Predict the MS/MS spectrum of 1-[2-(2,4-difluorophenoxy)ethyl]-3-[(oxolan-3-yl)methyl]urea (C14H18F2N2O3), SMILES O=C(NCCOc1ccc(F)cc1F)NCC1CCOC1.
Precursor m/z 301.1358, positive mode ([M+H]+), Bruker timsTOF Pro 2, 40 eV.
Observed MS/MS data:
- abundant: 67.0543, 85.0649, 102.0917, 157.0466
- less abundant: 65.0391, 70.0288, 83.0493, 109.0450, 127.0345, 129.0151, 129.0506, 137.0400, 171.1132, 174.0740
- low abundance: 84.0799, 155.0290
Ion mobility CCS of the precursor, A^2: 165.9
